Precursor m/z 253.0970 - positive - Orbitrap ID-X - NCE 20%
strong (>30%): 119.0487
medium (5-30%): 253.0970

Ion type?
[M+H]+
Candidate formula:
C15H12N2O2
Annotated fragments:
119.0487 C8H7O+
What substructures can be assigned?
amide; benzene ring
Proposed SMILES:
Cc1ccc(C(=O)Nc2noc3ccccc23)cc1
What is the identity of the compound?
BAMB-4
